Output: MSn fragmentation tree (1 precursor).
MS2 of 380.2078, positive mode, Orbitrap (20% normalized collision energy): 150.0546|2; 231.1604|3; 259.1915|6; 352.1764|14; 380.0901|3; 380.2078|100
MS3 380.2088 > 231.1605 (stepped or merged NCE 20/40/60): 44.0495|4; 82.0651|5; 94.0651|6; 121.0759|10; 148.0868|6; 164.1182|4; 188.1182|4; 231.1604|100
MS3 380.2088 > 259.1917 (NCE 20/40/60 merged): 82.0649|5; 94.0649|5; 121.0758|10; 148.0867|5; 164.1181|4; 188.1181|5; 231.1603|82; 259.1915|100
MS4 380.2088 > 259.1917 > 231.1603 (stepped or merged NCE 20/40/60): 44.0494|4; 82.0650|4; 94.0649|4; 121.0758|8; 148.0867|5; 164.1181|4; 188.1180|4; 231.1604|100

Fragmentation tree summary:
C21H26N5O2+ -(C8H7NO2)-> C13H19N4+
- Ion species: [M+H]+
- Elemental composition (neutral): C21H25N5O2
- Which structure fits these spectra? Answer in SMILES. CCOc1ncccc1C(=O)N1CC2CN(c3ccc(C4CC4)nn3)CC2C1
